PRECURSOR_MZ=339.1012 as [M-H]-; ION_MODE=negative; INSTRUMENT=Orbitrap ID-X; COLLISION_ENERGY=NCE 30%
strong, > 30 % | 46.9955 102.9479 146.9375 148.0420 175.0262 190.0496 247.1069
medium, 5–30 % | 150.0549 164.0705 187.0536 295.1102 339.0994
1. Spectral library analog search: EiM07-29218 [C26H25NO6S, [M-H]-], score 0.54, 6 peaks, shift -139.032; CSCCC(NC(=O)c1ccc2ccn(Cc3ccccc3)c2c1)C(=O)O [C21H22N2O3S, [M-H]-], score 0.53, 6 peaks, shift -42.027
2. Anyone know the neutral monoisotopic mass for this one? 340.1093
3. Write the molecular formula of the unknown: C15H20N2O5S
4. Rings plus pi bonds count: 7
